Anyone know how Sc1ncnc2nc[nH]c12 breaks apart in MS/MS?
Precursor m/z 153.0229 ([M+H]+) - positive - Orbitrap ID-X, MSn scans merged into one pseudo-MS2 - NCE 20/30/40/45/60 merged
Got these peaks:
INTENSE (> 30 %): 119.0351 [C5H3N4+]; 153.0228 [C5H5N4S+]. MODERATE (5–30 %): 65.0133; 67.0289; 79.0210; 92.0242; 126.0119. FAINT (≤ 5 %): 44.9793; 46.9949; 48.0027; 61.0105; 71.9901; 82.0398; 99.0010.
